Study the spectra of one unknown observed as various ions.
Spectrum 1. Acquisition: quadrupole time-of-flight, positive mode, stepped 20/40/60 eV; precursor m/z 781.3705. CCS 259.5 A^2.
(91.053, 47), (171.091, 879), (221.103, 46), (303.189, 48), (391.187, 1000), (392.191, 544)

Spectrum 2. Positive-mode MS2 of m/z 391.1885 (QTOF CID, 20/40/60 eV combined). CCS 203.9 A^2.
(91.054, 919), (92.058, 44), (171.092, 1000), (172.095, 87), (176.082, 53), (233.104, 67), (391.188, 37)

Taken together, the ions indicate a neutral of 390.1816 from 781.3705 as [2M+H]+, 390.1812 from 391.1885 as [M+H]+.
FORMULA: C21H22N6O2
FRAGMENTS: from the [M+H]+ precursor, 233.104 C11H13N4O2+; 176.082 C9H10N3O+; 171.092 C11H11N2+; 91.054 C7H7+
SMILES: O=C1CN(c2ccnc(C(=O)NCc3ccc(Cn4ccnc4)cc3)c2)CCN1
